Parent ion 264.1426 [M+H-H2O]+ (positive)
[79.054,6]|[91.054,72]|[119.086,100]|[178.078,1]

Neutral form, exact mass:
281.1449
Which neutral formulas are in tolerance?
C13H17F2N5 (+2.4 ppm), C15H23NO2S (+3.3 ppm), C11H23NO7 (-5.6 ppm), C8H20FN7OS (+8.8 ppm), C10H21F2N5S (-9.5 ppm); 13 CHNOPSFCl formulas within 10 ppm
Molecular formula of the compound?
C15H23NO2S
Formula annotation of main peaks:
119.086 C9H11+; 79.054 C6H7+
Connectivity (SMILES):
CSCC(C)(O)CNC(=O)C(C)(C)c1ccccc1
Which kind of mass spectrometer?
Bruker timsTOF Pro 2
CE:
40 eV
Collision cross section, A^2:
165.7
